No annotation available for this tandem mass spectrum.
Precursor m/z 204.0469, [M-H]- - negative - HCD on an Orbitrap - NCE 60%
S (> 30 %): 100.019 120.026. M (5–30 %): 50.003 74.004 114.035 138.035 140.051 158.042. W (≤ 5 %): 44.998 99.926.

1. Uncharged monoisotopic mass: 205.0539
2. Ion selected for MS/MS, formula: C11H7FNO2-
3. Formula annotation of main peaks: 158.042 C10H5FN-; 140.051 C10H6N-; 138.035 C10H4N-; 120.026 C7H3FN-; 114.035 C8H4N-; 100.019 C7H2N-; 44.998 CHO2-
4. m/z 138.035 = C10H4N-
5. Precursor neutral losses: CH2O2 (formic acid (or H2O + CO)) to 158.042
6. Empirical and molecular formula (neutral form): C11H8FNO2
7. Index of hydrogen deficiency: 8
8. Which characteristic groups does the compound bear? carboxylic acid; nitrile; benzene ring; aryl fluoride
9. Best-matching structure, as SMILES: N#Cc1cc(F)cc(C2(C(=O)O)CC2)c1
